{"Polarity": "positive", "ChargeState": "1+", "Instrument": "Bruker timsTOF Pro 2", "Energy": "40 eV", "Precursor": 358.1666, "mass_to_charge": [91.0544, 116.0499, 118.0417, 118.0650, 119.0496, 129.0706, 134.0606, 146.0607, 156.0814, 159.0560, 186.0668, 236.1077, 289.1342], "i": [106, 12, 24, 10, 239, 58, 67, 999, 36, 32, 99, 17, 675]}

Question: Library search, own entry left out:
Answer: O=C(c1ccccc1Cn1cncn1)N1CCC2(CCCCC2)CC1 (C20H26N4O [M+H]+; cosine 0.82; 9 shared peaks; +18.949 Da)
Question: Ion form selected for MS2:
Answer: [M+H]+
Question: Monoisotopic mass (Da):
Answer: 357.1590
Question: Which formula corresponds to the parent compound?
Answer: C21H19N5O
Question: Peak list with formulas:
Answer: 289.1342 C19H17N2O+, 146.0607 C9H8NO+, 119.0496 C8H7O+
Question: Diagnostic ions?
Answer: 91.0544 = benzyl/tropylium
Question: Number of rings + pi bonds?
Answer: 15
Question: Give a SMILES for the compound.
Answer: N#CC1CN(C(=O)c2ccccc2Cn2cncn2)CC1c1ccccc1
Question: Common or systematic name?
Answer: (3S,4R)-4-phenyl-1-{2-[(1H-1,2,4-triazol-1-yl)methyl]benzoyl}pyrrolidine-3-carbonitrile
